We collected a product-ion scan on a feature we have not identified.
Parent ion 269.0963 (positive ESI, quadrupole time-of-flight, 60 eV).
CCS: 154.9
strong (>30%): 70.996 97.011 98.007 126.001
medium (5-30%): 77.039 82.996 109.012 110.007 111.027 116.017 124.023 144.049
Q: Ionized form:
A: [M+H]+
Q: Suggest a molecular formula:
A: C12H16N2O3S
Q: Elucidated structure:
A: COCc1ncsc1C(=O)N1CCOCC12CC2
